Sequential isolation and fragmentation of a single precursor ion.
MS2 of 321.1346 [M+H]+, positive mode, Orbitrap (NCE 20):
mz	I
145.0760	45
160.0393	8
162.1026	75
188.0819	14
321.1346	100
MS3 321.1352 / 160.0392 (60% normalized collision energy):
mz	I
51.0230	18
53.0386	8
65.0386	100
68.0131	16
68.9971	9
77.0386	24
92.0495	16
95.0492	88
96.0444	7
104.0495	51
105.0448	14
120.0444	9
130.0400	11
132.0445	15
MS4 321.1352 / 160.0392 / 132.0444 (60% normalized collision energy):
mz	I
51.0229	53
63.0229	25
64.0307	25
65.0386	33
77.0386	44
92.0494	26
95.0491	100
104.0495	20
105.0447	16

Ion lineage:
C18H17N4O2+, minus C9H11N3 gives C9H6NO2+, minus CO gives C8H6NO+
Formula	C18H16N4O2
Smiles	Cn1c(CNC(=O)Cc2noc3ccccc23)nc2ccccc21
